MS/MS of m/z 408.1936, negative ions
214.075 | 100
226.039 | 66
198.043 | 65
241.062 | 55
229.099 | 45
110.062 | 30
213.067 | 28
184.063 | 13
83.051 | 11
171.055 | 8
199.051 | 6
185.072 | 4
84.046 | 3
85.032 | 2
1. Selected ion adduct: [M-H]-
2. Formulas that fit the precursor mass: C23H27N3O4 (+1.8 ppm), C18H33F2N3OS2 (-5.9 ppm), C18H30ClF6N (+9.2 ppm); 89 CHNOPSFCl formulas within 10 ppm
3. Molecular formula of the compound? C23H27N3O4
4. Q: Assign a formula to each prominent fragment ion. 241.062 C13H9N2O3-, 229.099 C13H13N2O2-, 214.075 C12H10N2O2-, 213.067 C12H9N2O2-, 110.062 C6H8NO-
5. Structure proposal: COc1cc(OC)cc(-c2cccc(NC(=O)C3CCCN(C(=O)C4CC4)C3)n2)c1
6. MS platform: Bruker timsTOF Pro 2
7. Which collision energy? 60 eV
8. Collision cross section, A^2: 208.3
